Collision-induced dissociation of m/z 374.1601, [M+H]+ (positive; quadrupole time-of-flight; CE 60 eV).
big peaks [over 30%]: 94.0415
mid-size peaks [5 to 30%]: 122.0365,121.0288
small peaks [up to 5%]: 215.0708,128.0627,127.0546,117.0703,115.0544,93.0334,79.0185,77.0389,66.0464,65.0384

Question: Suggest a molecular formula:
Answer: C20H23NO6
Question: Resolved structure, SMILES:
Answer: C(=O)(c1cc(COc2ccccc2)c(C)o1)N(CC(=O)O)C1CCOCC1
